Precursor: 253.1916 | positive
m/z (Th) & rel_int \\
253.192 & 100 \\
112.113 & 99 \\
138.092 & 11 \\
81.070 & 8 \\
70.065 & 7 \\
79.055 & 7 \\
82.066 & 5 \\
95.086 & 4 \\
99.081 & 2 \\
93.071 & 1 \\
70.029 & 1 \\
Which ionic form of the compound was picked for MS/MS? [M+H-H2O]+. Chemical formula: C14H26N2O3. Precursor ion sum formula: C14H25N2O2+. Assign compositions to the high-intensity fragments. 138.092 C8H12NO+, 112.113 C7H14N+, 81.070 C6H9+, 79.055 C6H7+, 70.065 C4H8N+. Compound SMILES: CC(C)(O)CN(C(=O)NC1CCCOCC1)C1CC1. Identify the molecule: 3-cyclopropyl-3-(2-hydroxy-2-methylpropyl)-1-(oxepan-4-yl)urea. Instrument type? Bruker timsTOF Pro 2. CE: stepped 20/40/60 eV. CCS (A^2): 157.9.
